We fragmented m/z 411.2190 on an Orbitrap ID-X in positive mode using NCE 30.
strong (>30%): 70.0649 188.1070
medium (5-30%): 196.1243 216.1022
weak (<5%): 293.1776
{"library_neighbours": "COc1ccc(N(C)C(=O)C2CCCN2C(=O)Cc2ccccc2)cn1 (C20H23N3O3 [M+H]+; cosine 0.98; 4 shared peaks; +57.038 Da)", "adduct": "[M+H]+", "neutral_mass": "410.2118", "candidate_formulas": "C23H27FN4O2 (-0.2 ppm), C16H32F5N2O2P (-1.1 ppm), C15H31FN6O4S (+1.4 ppm), C16H27FN10S (-1.9 ppm), C18H30N6O3S (+4.2 ppm); 41 CHNOPSFCl formulas within 5 ppm", "formula": "C23H27FN4O2", "groups": "amide; benzene ring; pyridine; pyrrolidine; aryl fluoride", "smiles": "O=C(C1CCCN1C(=O)Cc1ccccc1)N1CCCN(c2ncccc2F)CC1"}
